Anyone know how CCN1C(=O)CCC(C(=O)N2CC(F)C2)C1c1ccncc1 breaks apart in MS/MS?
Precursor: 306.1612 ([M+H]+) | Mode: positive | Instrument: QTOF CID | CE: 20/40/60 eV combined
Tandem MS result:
80.049 0.204 / 93.057 0.040 / 98.060 0.037 / 102.035 0.036 / 105.045 0.051 / 106.065 0.090 / 107.061 0.050 / 130.065 0.067 / 132.081 0.031 / 133.077 0.029 / 134.060 0.040 / 135.091 0.034 / 147.092 0.062 / 160.071 0.034 / 173.072 0.041 / 174.078 0.033 / 175.087 0.479 / 203.118 0.441 / 277.123 0.047 / 306.162 1.000
